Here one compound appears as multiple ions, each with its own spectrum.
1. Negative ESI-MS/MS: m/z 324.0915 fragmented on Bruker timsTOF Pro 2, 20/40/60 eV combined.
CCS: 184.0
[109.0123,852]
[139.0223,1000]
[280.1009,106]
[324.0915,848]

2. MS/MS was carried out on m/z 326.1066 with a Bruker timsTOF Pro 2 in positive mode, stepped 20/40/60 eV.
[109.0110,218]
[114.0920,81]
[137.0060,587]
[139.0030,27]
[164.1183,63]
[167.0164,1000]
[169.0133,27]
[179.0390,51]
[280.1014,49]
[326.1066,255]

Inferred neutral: 325.0988 from 324.0915 as [M-H]-, 325.0993 from 326.1066 as [M+H]+
{"formula": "C15H19NO5S", "fragments": "from the [M-H]- precursor, 280.1009 C14H18NO3S-; 139.0223 C7H7OS-; 109.0123 C6H5S-", "smiles": "O=C(NC(C(=O)O)C1CCCOC1)c1cc2c(s1)CCOC2"}
